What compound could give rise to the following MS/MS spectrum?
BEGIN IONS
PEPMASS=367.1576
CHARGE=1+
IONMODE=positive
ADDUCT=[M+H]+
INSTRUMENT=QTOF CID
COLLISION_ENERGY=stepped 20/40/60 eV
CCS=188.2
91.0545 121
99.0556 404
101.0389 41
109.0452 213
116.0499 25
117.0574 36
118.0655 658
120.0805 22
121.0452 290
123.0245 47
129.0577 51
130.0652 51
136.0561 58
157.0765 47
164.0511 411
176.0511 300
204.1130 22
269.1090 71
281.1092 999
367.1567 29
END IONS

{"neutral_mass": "366.1492", "precursor_ion": "C20H20FN4O2+", "fragments": "281.1092 C17H14FN2O+; 164.0511 C9H7FNO+; 118.0655 C8H8N+", "diagnostic_ions": "109.0452 = fluorobenzyl; 91.0545 = benzyl/tropylium", "formula": "C20H19FN4O2", "groups": "aniline nitrogen, urea, benzene ring, aryl fluoride", "smiles": "O=C1NCCN1Cc1ccccc1NCc1ncc(-c2cccc(F)c2)o1"}
